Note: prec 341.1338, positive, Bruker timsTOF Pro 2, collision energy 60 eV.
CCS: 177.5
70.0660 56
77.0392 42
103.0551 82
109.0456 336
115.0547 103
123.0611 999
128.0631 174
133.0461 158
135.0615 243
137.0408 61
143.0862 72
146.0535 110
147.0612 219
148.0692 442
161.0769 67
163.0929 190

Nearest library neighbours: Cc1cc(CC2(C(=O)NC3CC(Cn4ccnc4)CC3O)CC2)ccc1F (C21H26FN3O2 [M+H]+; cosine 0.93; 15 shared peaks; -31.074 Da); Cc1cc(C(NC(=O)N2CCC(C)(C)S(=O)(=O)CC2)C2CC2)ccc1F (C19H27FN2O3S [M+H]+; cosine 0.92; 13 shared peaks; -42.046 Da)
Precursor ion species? [M+H]+
Calc. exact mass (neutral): 340.1257
Suggest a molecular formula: C16H21FN2O3S
Proposed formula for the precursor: C16H22FN2O3S+
Label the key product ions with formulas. 148.0692 C10H9F+, 147.0612 C10H8F+, 135.0615 C9H8F+, 123.0611 C8H8F+, 109.0456 C7H6F+
Which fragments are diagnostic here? 109.0456 = fluorobenzyl, 70.0660 = pyrrolinium (proline/pyrrolidine immonium)
Can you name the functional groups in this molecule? sulfone, urea, benzene ring, pyrrolidine, aryl fluoride
Which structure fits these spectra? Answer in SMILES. Cc1cc(F)ccc1C1CCCN1C(=O)NC1CCS(=O)(=O)C1
